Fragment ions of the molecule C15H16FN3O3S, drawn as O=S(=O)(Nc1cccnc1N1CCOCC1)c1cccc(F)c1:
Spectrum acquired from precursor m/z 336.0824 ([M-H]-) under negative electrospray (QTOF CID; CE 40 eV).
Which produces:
# Major [over 30%]
95.030; 158.992; 336.082
# Moderate [5 to 30%]
109.041; 111.025; 118.041; 132.056; 146.072; 178.099; 203.063; 212.063; 306.071
